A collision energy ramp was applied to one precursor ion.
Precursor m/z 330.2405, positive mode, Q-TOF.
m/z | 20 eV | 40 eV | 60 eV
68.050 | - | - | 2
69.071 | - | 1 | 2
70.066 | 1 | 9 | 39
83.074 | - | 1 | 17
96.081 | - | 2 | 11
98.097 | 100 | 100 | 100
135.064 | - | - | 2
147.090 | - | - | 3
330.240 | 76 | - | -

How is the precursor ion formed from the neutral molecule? [M+H]+
Major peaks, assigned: 98.097 C6H12N+, 96.081 C6H10N+, 83.074 C5H9N+, 70.066 C4H8N+
Write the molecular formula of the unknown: C17H27N7
Structure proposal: Cc1nc2ccc(N3CCN(C4CCN(C)CC4)C(C)C3)nn2n1
